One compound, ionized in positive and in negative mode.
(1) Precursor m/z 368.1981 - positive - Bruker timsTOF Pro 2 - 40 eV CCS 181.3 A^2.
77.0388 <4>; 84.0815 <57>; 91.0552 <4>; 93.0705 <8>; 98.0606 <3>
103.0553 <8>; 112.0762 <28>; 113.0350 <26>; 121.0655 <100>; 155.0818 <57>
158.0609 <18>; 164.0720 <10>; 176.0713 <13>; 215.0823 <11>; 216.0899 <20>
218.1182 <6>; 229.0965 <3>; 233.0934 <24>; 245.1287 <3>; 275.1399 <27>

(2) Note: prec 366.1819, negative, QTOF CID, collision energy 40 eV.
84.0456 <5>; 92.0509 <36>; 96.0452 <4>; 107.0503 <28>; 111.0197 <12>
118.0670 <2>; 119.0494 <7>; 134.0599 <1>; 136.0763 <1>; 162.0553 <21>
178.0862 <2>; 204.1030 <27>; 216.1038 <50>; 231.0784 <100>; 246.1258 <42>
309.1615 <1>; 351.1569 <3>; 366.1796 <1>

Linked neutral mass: 367.1908 from 368.1981 as [M+H]+, 367.1892 from 366.1819 as [M-H]-
1. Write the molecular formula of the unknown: C21H25N3O3
2. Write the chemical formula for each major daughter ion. from the [M-H]- precursor, 246.1258 C13H16N3O2-, 231.0784 C12H11N2O3-, 216.1038 C13H14NO2-, 107.0503 C7H7O-, 92.0509 C6H6N-
3. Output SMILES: CN(C(=O)NCCc1cccc(O)c1)C1CCCN(c2ccccc2)C1=O
